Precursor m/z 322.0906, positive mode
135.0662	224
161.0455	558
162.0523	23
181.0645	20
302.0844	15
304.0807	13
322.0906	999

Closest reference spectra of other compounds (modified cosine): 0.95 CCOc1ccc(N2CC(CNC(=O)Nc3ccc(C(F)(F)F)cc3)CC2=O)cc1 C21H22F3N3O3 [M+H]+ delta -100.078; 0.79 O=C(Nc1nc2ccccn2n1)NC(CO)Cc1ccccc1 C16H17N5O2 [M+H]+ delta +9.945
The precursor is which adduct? [M+H]+
State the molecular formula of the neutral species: C14H10F3N5O
Fragment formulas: 161.0455 C7H5N4O+; 135.0662 C6H7N4+
Proposed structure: O=C(Nc1cccc(C(F)(F)F)c1)Nc1cccn2ncnc12
What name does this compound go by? 3-{[1,2,4]TRIAZOLO[1,5-A]PYRIDIN-8-YL}-1-[3-(TRIFLUOROMETHYL)PHENYL]UREA
Instrument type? Orbitrap ID-X
Energy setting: NCE 20
